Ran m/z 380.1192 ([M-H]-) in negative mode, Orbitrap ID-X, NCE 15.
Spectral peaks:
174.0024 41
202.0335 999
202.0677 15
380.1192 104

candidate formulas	C19H16F5N3 (+0.1 ppm), C16H20FN5O3S (-1.6 ppm), C10H19F4N5O6 (-1.8 ppm), C14H25ClF4NO2P (+4.5 ppm); 58 CHNOPSFCl formulas within 5 ppm
formula	C16H20FN5O3S
smiles	n1c(C)nn2c1C(NC(=O)Nc1ccc(F)cc1S(=O)(=O)CC)CCC2
